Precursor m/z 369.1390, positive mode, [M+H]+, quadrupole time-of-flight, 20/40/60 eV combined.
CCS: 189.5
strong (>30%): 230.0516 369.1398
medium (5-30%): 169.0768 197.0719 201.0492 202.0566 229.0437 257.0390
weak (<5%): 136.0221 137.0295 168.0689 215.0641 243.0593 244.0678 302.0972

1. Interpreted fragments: 257.0390 C13H9N2O2S+; 230.0516 C12H10N2OS+; 229.0437 C12H9N2OS+; 202.0566 C11H10N2S+; 201.0492 C11H9N2S+
2. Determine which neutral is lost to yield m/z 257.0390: C6H12N2
3. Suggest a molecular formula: C19H20N4O2S
4. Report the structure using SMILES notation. CCN(CC(C)C#N)C(=O)c1sc2nc(-c3ccco3)nc(C)c2c1C
